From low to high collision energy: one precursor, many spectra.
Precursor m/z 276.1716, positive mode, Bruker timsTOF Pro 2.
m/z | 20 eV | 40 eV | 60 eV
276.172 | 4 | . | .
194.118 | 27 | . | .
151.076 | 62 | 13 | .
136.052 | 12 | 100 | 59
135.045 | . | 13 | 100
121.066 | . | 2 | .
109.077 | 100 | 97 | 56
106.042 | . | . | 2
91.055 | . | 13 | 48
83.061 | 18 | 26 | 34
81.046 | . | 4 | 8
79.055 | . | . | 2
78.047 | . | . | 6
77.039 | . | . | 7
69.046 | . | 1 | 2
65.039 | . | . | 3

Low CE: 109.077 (C6H9N2+) most intense. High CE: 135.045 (C8H7O2+) most intense.
1. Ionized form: [M+H]+
2. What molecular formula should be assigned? C15H21N3O2
3. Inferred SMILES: COc1cccc(CNC(C)c2nccn2C)c1OC
